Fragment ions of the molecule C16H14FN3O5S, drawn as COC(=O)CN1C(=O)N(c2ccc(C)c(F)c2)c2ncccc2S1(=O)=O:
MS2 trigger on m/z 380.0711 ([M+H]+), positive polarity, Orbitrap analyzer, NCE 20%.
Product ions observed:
intense: [308.0499 [C13H11FN3O3S+]]
moderate: [217.0768,265.0439 [C12H10FN2O2S+],320.0505 [C14H11FN3O3S+],338.0606 [C14H13FN3O4S+],348.0446 [C15H11FN3O4S+],380.0717 [C16H15FN3O5S+]]
faint: [216.0691,277.0444 [C13H10FN2O2S+]]
